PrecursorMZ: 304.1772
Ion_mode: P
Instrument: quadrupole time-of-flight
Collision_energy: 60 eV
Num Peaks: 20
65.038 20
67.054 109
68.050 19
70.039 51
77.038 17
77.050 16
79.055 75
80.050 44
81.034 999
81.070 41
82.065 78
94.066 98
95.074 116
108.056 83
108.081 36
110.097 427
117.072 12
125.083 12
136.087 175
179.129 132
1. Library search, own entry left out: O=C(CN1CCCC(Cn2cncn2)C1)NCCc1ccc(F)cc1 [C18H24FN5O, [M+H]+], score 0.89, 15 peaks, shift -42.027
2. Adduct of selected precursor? [M+H]+
3. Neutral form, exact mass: 303.1695
4. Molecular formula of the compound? C15H21N5O2
5. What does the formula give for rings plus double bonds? 8
6. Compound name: N-[(furan-2-yl)methyl]-2-{3-[(1H-1,2,4-triazol-1-yl)methyl]piperidin-1-yl}acetamide
7. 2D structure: O=C(CN1CCCC(Cn2cncn2)C1)NCc1ccco1
